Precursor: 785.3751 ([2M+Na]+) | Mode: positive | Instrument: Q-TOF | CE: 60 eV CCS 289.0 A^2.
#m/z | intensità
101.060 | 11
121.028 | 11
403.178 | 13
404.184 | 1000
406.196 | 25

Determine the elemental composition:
C23H27NO4
Give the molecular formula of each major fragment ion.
404.184 C23H27NNaO4+
Annotation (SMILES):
O=C(c1ccc(OC2CCCCC2)cc1)N1CCOC(c2cccc(O)c2)C1
